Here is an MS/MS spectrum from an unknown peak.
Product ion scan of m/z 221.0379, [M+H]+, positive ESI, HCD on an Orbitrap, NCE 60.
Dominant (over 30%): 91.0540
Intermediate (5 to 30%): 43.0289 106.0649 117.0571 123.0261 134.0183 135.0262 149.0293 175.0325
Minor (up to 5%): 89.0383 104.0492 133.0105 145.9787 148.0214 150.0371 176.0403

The [M+H]+ assignment implies a neutral mass of 221.0379 - 1.0073 = 220.0306 Da.
Candidate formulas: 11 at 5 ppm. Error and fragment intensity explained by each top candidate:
C10H8N2O2S -0.1 ppm, 98%
C9H10ClFO3 +1.7 ppm, 52%
C8H10FO4P +2.5 ppm, 54%
C5H11F2O5P -2.7 ppm, 5%
C7H6F2N2O4 +4.8 ppm, 59%
Alternative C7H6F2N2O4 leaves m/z 175.0325 unexplained; C10H8N2O2S annotates it as C9H7N2S+.
Since C10H8N2O2S explains more fragment intensity than any rival, it was chosen (-0.1 ppm, RDBE 8).
Which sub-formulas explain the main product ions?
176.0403 C9H8N2S+, loss of CHO2
175.0325 C9H7N2S+, loss of formic acid (or H2O + CO) (CH2O2)
89.0383 C7H5+, loss of C3H4N2O2S
These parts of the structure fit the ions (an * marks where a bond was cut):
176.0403 *c1ccc(-c2csc(N)n2)cc1
175.0325 *c1ccc(-c2csc(N)n2)cc1
We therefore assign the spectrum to Nc1nc(-c2ccc(C(=O)O)cc2)cs1, a compound of formula C10H8N2O2S.
